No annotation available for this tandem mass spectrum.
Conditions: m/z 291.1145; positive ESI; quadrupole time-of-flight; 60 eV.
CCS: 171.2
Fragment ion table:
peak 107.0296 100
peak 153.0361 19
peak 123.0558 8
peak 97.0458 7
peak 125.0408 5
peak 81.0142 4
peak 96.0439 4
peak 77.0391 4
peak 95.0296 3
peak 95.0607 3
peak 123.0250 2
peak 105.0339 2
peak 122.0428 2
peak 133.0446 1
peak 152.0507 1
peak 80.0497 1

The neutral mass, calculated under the [M+H]+ assumption, is 291.1145 - 1.0073 = 290.1072 Da.
Formula: C15H15FN2O3, +1.9 ppm, RDBE 9 (one of 40 candidates at 10 ppm).
Identify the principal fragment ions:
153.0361 C8H6FO2+, loss of C7H10N2O
125.0408 C7H6FO+, loss of C8H10N2O2
123.0558 C6H7N2O+, loss of C9H9FO2
107.0296 C7H4F+, loss of C8H12N2O3
97.0458 C6H6F+, loss of C9H10N2O3
95.0296 C6H4F+, loss of C9H12N2O3
77.0391 C6H5+, loss of C9H11FN2O3; phenyl
Annotation: COc1ccc(NC(=O)c2ccc(CO)c(F)c2)c(C)n1, C15H15FN2O3
